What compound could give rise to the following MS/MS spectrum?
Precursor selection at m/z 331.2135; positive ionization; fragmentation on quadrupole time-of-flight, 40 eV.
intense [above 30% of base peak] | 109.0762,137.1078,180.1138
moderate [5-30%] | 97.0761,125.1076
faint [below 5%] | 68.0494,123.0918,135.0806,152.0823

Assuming [M+H]+, what neutral mass results? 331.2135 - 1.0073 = 330.2062 Da.
Only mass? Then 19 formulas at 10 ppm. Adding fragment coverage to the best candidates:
C11H26N10S -0.1 ppm, 100%
C18H26N4O2 +2.0 ppm, 100%
C13H27ClN8 +4.6 ppm, 100%
C18H26N4O2 and C11H26N10S explain the fragments about equally well. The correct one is C18H26N4O2 (+2.0 ppm, RDBE 8).
Top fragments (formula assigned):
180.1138 C9H14N3O+, loss of C9H13NO
152.0823 C7H10N3O+, loss of C11H17NO
137.1078 C8H13N2+, loss of C10H14N2O2
135.0806 C9H11O+, loss of C9H16N4O
125.1076 C7H13N2+, loss of C11H14N2O2
109.0762 C6H9N2+, loss of C12H18N2O2
97.0761 C5H9N2+, loss of C13H18N2O2
Fragments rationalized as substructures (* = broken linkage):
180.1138 *C(=O)NCc1c(C)nn(CC)c1C
152.0823 *C(=O)NCc1c(C)nn(*)c1C
137.1078 *Cc1c(C)nn(CC)c1C
135.0806 *CCc1ccccc1OC
ID: c1cccc(OC)c1CCNC(=O)NCc1c(C)nn(CC)c1C  FORMULA: C18H26N4O2
